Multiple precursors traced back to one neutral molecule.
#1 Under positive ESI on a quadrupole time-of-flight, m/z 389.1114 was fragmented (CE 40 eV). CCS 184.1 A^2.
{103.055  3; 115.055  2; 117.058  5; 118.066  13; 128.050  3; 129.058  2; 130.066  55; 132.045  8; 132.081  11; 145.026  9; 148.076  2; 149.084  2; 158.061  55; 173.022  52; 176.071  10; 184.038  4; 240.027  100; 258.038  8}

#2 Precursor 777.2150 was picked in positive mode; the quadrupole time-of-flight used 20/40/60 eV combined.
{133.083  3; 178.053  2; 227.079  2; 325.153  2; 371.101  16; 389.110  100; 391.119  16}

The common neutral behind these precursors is 388.1041 from 389.1114 as [M+H]+, 388.1039 from 777.2150 as [2M+H]+.
Question: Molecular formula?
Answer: C20H15F3N2O3
Question: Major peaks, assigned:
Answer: from the [2M+H]+ precursor, 389.110 C20H16F3N2O3+
Question: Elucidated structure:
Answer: O=C(c1cc(-c2ccccc2C(F)(F)F)on1)N1CC(CO)c2ccccc21
